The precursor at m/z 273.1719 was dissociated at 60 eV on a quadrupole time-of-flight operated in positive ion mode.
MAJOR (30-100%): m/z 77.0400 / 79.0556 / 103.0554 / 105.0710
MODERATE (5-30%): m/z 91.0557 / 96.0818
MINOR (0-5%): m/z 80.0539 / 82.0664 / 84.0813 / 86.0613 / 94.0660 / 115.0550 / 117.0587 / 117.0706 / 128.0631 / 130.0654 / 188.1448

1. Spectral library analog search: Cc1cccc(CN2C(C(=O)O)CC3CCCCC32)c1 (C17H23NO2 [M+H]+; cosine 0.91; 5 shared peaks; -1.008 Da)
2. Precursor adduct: [M+H]+
3. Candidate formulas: C7H22ClFN8 (+2.3 ppm), C13H25N2O2P (-2.7 ppm), C15H20N4O (+3.4 ppm), C14H25ClN2O (-3.4 ppm); 11 CHNOPSFCl formulas within 10 ppm
4. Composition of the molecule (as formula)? C15H20N4O
5. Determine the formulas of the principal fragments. 105.0710 C8H9+; 103.0554 C8H7+; 96.0818 C6H10N+; 79.0556 C6H7+; 77.0400 C6H5+
6. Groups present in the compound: alcohol, tertiary amine, benzene ring, pyrrolidine
7. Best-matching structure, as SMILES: OC1(Cn2ccnn2)CCN(CCc2ccccc2)C1
8. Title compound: 1-(2-phenylethyl)-3-[(1H-1,2,3-triazol-1-yl)methyl]pyrrolidin-3-ol
